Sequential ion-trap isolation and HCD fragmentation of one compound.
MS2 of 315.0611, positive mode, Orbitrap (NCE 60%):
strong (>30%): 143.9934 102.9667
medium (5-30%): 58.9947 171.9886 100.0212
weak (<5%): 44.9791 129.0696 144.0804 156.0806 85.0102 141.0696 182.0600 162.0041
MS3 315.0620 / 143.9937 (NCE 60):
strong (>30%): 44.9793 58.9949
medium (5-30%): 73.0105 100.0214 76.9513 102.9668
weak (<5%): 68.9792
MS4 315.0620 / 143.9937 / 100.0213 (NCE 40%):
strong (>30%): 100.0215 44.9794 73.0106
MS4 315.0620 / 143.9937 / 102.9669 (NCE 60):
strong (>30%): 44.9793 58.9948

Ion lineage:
C16H15N2OS2+, minus C11H9NO gives C5H6NS2+, minus CS gives C4H6NS+
C16H15N2OS2+, minus C11H9NO gives C5H6NS2+, minus C2H3N gives C3H3S2+
Ion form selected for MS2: [M+H]+. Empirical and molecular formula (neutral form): C16H14N2OS2. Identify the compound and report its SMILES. Cc1csc(SCC(=O)Nc2ccc3ccccc3c2)n1.
